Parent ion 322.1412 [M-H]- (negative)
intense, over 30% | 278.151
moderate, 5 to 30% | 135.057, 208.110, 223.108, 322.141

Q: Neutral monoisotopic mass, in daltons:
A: 323.1481
Q: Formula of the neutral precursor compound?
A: C15H21N3O5
Q: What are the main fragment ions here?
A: 278.151 C14H20N3O3-; 208.110 C10H14N3O2-; 135.057 C7H7N2O-
Q: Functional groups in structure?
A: carboxylic acid, carbamate, piperidine, pyrazole
Q: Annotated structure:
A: Cn1nc(C2CCCN(C(=O)OC3CCOC3)C2)cc1C(=O)O
Q: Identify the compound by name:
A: 1-methyl-3-{1-[(oxolan-3-yloxy)carbonyl]piperidin-3-yl}-1H-pyrazole-5-carboxylic acid
Q: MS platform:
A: Bruker timsTOF Pro 2
Q: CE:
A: 20/40 eV combined
Q: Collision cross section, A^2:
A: 186.3
